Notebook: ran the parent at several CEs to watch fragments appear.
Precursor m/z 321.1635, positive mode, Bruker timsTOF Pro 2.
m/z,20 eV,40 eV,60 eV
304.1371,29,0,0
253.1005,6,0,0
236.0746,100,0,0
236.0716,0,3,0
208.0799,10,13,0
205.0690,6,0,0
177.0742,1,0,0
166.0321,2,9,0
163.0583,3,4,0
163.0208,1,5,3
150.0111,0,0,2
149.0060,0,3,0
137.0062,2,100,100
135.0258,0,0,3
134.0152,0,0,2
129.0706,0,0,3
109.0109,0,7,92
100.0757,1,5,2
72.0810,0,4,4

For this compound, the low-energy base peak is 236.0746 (C12H14NO2S+) and the high-energy base peak is 137.0062 (C7H5OS+).
ADDUCT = [M+H]+
FORMULA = C17H24N2O2S
SMILES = CC(C)=CCSc1ccccc1C(=O)NCC(C)(C)C(N)=O
